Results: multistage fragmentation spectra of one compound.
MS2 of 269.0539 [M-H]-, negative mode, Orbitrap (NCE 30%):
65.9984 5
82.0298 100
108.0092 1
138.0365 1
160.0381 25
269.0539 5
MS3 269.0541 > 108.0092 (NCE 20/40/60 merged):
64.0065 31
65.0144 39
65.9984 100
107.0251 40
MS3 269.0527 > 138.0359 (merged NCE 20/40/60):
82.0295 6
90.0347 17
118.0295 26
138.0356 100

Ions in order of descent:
C12H8F3N2O2- -(C7H6F3N)-> C5H2NO2-
1. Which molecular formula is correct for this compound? C12H9F3N2O2
2. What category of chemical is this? Benzenoids > Benzene and substituted derivatives > Anilides
3. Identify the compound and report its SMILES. Cc1oncc1C(=O)Nc1ccc(C(F)(F)F)cc1
4. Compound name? leflunomide
